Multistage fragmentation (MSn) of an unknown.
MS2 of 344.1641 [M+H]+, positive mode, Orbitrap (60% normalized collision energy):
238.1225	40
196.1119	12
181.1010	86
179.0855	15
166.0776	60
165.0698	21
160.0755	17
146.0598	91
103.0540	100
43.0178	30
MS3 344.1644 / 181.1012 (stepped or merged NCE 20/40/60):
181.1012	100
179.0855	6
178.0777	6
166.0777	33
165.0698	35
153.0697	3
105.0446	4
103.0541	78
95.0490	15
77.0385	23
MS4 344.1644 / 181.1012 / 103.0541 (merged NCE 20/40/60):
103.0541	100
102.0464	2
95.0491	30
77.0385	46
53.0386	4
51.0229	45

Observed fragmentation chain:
C23H22NO2+, minus C9H9NO2 gives C14H13+, minus C6H6 gives C8H7+
- Top-ranked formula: C23H21NO2
- Candidate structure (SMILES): CC(=O)c1cccc(NC(=O)C(C)(c2ccccc2)c2ccccc2)c1
- Record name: N-(3-acetylphenyl)-2,2-diphenylpropanamide
